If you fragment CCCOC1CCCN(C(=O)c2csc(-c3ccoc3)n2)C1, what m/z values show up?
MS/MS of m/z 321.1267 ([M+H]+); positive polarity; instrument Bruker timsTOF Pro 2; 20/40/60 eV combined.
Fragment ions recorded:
| m/z | rel. int. | ion |
|---|---|---|
| 321.1274 | 22 | C16H21N2O3S+ |
| 261.0698 | 56 | C13H13N2O2S+ |
| 207.0227 | 5 | C9H7N2O2S+ |
| 196.0072 | 3 |  |
| 177.9963 | 100 | C8H4NO2S+ |
| 150.0014 | 19 | C7H4NOS+ |
| 122.0063 | 4 | C6H4NS+ |
| 106.0293 | 12 | C6H4NO+ |
Collision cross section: 170.6
